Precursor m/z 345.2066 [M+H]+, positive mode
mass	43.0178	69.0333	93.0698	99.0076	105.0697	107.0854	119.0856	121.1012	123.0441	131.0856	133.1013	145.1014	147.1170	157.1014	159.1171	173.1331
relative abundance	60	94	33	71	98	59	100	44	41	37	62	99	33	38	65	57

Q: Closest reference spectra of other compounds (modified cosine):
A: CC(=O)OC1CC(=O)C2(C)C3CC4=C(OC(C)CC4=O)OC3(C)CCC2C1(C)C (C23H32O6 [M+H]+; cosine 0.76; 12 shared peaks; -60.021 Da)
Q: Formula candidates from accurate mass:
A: C13H30ClFN4O3 (+0.8 ppm), C21H28O4 (+1.6 ppm), C19H30F2OS (+2.3 ppm), C16H29ClN4O2 (+4.1 ppm); 17 CHNOPSFCl formulas within 5 ppm
Q: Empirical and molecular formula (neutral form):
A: C21H28O4
Q: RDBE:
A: 8
Q: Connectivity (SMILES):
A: CC1CC(=O)C2=C(O1)OC1(C)CCC3C(C)(C)C=CC(=O)C3(C)C1C2
Q: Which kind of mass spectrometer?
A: Orbitrap ID-X
Q: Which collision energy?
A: 60% (normalized)
